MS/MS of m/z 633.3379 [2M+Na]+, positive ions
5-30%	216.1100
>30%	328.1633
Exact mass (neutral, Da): 305.1739. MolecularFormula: C16H23N3O3. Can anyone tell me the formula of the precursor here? C32H46N6NaO6+. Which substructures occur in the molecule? amide, alcohol, piperidine. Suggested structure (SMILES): O=C(N1CCCC(c2noc(C3CC3)n2)C1)C1(O)CCCC1. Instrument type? Bruker timsTOF Pro 2. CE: stepped 20/40/60 eV. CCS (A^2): 247.7.
